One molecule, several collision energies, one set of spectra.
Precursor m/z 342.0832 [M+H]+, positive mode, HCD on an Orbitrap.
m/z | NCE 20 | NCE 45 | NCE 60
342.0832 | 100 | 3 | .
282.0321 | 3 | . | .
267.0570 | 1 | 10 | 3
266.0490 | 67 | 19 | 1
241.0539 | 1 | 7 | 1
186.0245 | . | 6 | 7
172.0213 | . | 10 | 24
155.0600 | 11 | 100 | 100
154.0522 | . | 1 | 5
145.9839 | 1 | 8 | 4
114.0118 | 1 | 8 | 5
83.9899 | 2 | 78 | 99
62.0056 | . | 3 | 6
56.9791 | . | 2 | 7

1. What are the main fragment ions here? 267.0570 C13H9N5S+, 266.0490 C13H8N5S+
2. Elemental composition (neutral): C16H15N5S2
3. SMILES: CC(C)SCc1nnc2sc(-c3cccc4cccnc34)nn12
